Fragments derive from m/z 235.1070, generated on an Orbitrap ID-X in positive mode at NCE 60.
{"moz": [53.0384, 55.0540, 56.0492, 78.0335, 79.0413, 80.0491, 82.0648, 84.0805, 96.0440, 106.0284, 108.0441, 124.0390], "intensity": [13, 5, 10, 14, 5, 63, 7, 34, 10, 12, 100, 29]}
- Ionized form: [M+H]+
- Neutral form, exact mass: 234.1004
- Provide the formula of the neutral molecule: C12H14N2O3
- PRECURSOR_FORMULA: C12H15N2O3+
- What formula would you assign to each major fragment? 124.0390 C6H6NO2+, 108.0441 C6H6NO+, 84.0805 C5H10N+, 80.0491 C5H6N+, 78.0335 C5H4N+
- Assigned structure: O=C(O)C1CCCCN1C(=O)c1cccnc1
